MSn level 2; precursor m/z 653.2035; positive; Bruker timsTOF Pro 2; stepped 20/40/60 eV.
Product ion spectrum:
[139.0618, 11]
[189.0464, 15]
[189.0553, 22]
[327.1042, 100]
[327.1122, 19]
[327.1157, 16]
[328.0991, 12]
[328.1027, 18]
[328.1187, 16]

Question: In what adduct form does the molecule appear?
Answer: [2M+H]+
Question: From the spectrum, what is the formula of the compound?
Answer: C14H13F3N4O2
Question: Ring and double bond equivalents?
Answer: 9
Question: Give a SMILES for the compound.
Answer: CC(NC(=O)c1nccnc1N)c1ccc(OC(F)(F)F)cc1
